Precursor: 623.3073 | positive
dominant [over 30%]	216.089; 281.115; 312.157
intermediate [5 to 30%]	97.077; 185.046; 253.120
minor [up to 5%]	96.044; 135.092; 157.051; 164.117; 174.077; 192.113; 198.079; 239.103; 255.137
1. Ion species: [2M+H]+
2. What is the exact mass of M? 311.1495
3. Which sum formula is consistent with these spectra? C15H17N7O
4. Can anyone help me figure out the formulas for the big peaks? 312.157 C15H18N7O+; 281.115 C14H13N6O+; 216.089 C10H10N5O+
5. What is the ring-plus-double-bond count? 11
6. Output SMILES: Cc1c(C2C(Nc3cnc(C#N)cn3)CC(=O)N2C)cnn1C
7. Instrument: Bruker timsTOF Pro 2
8. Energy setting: stepped 20/40/60 eV
9. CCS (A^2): 281.8
